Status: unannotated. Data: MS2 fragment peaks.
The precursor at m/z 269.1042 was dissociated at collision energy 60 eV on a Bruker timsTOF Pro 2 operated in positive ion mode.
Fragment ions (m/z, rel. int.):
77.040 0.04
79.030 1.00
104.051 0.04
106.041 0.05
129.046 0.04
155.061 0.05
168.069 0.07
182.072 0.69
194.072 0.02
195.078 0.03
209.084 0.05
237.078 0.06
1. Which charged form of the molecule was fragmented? [M+H]+
2. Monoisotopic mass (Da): 268.0960
3. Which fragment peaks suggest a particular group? 77.040 = phenyl
4. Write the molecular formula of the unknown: C14H12N4O2
5. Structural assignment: COC(=O)Nc1c(-c2ccccc2)nc2ncccn12
